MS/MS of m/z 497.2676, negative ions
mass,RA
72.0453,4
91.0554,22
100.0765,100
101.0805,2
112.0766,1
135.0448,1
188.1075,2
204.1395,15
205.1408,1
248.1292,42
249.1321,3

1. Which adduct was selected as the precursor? [2M-H]-
2. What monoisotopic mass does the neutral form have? 249.1365
3. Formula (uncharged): C14H19NO3
4. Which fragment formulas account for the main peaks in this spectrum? 248.1292 C14H18NO3-; 204.1395 C13H18NO-; 100.0765 C5H10NO-; 91.0554 C7H7-; 72.0453 C3H6NO-
5. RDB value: 6
6. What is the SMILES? c1ccc(C(=O)O)cc1CCNC(=O)C(C)CC
7. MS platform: Bruker timsTOF Pro 2
8. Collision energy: 60 eV
9. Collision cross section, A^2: 219.4
